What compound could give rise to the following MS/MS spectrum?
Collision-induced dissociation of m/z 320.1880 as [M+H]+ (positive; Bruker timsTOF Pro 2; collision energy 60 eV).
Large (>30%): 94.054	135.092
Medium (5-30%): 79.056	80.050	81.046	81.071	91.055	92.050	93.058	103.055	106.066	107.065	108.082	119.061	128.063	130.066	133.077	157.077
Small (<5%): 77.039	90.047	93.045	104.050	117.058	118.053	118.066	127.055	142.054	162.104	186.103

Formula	C19H21N5
Groups	tertiary amine, benzene ring, imidazole, pyrazole
Smiles	c1cnn(-c2ccc(CN3CCc4c(ncn4C4CC4)C3)cc2)c1
